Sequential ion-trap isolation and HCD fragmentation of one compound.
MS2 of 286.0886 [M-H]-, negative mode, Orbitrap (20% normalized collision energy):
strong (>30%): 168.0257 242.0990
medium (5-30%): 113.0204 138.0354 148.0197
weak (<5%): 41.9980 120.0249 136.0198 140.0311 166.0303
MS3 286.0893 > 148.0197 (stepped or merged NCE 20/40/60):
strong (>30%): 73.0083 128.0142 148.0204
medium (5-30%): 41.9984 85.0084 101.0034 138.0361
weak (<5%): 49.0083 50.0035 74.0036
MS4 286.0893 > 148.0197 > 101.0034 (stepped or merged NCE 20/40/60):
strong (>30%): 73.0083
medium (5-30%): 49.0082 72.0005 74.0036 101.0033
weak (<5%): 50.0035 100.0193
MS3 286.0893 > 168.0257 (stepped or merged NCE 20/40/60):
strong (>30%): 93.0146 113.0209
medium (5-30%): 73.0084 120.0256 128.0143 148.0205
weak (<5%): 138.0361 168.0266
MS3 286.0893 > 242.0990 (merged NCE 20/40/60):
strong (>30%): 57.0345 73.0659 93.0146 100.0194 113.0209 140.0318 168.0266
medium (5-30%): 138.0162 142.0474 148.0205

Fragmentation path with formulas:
C13H14F2NO4- -(CO2)-> C12H14F2NO2-
1. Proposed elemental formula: C13H15F2NO4
2. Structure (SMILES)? CC(C)(C)OC(=O)NC(C(=O)O)c1ccc(F)cc1F
